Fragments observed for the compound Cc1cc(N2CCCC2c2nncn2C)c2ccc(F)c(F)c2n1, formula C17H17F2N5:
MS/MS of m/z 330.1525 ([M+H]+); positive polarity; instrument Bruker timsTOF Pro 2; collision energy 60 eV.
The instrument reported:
>30%	179.054 [C10H7F2N+] 187.067 [C11H8FN2+] 206.066 [C11H8F2N2+] 207.074 [C11H9F2N2+]
5-30%	136.088 [C7H10N3+] 140.050 [C10H6N+] 160.056 [C10H7FN+] 178.047 [C10H6F2N+] 205.059 [C11H7F2N2+] 217.059 [C12H7F2N2+] 218.066 [C12H8F2N2+] 219.068
CCS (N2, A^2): 172.2
